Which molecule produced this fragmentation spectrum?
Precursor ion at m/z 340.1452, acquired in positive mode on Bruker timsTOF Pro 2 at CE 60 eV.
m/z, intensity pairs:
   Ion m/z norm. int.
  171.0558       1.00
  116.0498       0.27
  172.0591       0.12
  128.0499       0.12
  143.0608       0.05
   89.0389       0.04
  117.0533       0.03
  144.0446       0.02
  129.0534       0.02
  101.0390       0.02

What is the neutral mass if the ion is [M+H]+? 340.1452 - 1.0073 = 339.1379 Da.
Taking C22H17N3O from the 50 candidates at 10 ppm (+2.2 ppm error, RDBE 16).
Given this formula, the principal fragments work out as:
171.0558 C10H7N2O+, loss of C12H11N
143.0608 C9H7N2+, loss of C13H11NO
128.0499 C9H6N+, loss of C13H12N2O
Interpreted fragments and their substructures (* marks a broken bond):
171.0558 *C(=O)Nc1cnc2ccccc2c1
143.0608 *Nc1cnc2ccccc2c1
128.0499 *c1cnc2ccccc2c1
The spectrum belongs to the C22H17N3O compound O=C(Nc1cnc2ccccc2c1)N(c1ccccc1)c1ccccc1.
